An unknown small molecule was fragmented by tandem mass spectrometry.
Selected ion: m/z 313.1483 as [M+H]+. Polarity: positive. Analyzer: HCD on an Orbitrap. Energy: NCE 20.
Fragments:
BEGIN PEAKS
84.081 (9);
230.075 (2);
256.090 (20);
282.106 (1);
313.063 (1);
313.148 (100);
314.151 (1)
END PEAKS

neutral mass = 312.1409
precursor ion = C17H21N4S+
fragments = 256.090 C14H14N3S+; 84.081 C5H10N+
formula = C17H20N4S
rdbe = 10
class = Benzodiazepines
groups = tertiary amine, aniline nitrogen, benzene ring, piperazine, thiophene
name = olanzapine
smiles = Cc1cc2c(s1)Nc1ccccc1N=C2N1CCN(C)CC1
